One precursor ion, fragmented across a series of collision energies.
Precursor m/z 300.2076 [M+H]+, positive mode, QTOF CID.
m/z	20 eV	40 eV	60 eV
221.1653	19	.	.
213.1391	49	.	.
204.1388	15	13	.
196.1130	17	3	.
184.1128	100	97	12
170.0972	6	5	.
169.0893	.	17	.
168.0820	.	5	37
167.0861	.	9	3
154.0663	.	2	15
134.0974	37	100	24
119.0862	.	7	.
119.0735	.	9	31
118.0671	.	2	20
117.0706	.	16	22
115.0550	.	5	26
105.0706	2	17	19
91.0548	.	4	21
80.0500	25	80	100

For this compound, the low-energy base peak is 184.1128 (C13H14N+) and the high-energy base peak is 80.0500 (C5H6N+).
{"fragments": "221.1653 C13H21N2O+, 213.1391 C14H17N2+, 204.1388 C13H18NO+, 196.1130 C14H14N+, 184.1128 C13H14N+, 169.0893 C12H11N+, 168.0820 C12H10N+, 154.0663 C11H8N+", "formula": "C18H25N3O", "smiles": "Cc1ccc(C(CNCc2cc[nH]c2)N2CCOCC2)cc1"}
